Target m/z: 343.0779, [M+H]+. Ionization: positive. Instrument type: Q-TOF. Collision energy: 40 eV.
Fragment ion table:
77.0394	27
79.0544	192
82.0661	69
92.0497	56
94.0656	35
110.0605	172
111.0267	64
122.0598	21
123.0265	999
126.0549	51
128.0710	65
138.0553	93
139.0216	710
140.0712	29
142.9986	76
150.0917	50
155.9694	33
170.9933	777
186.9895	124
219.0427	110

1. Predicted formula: C14H18N2O4S2
2. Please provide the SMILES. CSc1ccc(S(=O)(=O)N2CC3(CC(O)CNC3=O)C2)cc1
3. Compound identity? 8-hydroxy-2-[4-(methylsulfanyl)benzenesulfonyl]-2,6-diazaspiro[3.5]nonan-5-one
